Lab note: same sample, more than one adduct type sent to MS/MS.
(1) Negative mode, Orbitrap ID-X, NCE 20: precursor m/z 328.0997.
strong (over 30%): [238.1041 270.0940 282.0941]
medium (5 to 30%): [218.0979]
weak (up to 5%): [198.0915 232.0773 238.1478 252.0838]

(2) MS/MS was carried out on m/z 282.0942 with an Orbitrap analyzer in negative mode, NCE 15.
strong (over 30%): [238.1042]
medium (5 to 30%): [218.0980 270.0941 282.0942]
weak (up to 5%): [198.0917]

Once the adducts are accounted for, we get 283.1015 from 328.0997 as [M+HCOO]-; 283.1015 from 282.0942 as [M-H]-.
1. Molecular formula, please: C14H15F2NO3
2. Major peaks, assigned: from the [M-H]- precursor, 270.0941 C13H14F2NO3-, 238.1042 C13H14F2NO-, 218.0980 C13H13FNO-
3. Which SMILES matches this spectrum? C(=O)(O)Cc1cccc(NC(=O)C2(C(C)(F)F)CC2)c1
